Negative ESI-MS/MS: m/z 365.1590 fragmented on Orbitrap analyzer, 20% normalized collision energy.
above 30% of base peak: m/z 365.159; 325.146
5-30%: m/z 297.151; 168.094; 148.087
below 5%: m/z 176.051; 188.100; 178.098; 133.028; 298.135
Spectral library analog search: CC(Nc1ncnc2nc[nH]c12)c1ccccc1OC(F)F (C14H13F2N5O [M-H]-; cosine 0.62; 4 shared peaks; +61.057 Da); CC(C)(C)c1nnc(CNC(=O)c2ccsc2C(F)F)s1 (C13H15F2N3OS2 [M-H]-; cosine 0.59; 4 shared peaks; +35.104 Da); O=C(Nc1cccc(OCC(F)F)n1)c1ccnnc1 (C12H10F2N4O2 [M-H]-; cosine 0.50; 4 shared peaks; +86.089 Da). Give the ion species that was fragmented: [M-H]-. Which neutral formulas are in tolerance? C8H19F5N10O (-0.2 ppm), C18H21F3N4O (-1.3 ppm), C15H28ClFN4OS (+1.7 ppm), C15H31ClN4S2 (-4.3 ppm), C12H26ClF3N4O3 (+4.7 ppm); 32 CHNOPSFCl formulas within 5 ppm. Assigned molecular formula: C18H21F3N4O. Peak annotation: 325.146 C18H18FN4O-; 297.151 C17H18FN4-; 188.100 C8H12F2N3-; 178.098 C9H12N3O-; 176.051 C10H7FNO-; 168.094 C8H11FN3-; 148.087 C8H10N3-. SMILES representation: CC(C)Cn1ncc(NC(=O)N2CCc3cc(F)ccc3C2)c1C(F)F.
